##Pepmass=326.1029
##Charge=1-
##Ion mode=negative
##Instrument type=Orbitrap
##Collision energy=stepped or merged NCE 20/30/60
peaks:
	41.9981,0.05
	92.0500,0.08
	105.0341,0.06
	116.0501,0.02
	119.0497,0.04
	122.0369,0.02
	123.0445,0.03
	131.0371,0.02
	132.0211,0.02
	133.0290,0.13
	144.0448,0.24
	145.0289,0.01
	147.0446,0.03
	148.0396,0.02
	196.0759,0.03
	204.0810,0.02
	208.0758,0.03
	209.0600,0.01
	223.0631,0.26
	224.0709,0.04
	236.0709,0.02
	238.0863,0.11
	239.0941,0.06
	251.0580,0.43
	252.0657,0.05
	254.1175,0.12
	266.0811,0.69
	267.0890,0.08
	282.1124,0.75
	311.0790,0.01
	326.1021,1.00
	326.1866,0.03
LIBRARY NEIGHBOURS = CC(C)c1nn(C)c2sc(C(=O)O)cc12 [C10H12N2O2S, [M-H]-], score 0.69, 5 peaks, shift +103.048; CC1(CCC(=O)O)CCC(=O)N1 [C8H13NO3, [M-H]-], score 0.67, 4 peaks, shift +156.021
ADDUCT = [M-H]-
CANDIDATE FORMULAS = C10H21N3O7S (+0.5 ppm), C18H17NO5 (-1.5 ppm), C10H19ClFN5O4 (-2.4 ppm), C9H16F3N7OS (+3.9 ppm); 25 CHNOPSFCl formulas within 5 ppm
FORMULA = C18H17NO5
NEUTRAL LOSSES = CO2 (carbon dioxide) to 282.1124
CLASS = Phenylpropanoids and polyketides > Cinnamic acids and derivatives > Cinnamic acid amides
SMILES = COc1ccc(C=CC(=O)Nc2ccccc2C(=O)O)cc1OC
NAME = tranilast
